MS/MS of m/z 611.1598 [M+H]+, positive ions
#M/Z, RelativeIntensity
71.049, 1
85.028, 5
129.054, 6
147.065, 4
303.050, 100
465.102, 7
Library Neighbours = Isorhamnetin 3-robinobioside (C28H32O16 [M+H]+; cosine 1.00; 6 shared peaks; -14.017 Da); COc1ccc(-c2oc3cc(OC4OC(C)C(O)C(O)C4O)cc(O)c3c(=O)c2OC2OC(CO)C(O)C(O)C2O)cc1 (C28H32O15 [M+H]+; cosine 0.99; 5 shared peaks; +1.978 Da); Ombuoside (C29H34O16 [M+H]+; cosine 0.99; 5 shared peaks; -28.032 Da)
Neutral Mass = 610.1534
Formula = C27H30O16
Fragments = 465.102 C21H21O12+, 303.050 C15H11O7+, 147.065 C6H11O4+, 129.054 C6H9O3+, 85.028 C4H5O2+
Np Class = Shikimates and Phenylpropanoids / Flavonoids / Flavonols
Groups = phenol, alcohol, glycoside, benzene ring
Smiles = CC1OC(OCC2OC(Oc3c(-c4ccc(O)c(O)c4)oc4cc(O)cc(O)c4c3=O)C(O)C(O)C2O)C(O)C(O)C1O
Reported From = Hypericum perforatum, Styphnolobium japonicum, among others
Instrument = Orbitrap ID-X
Collision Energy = NCE 15%
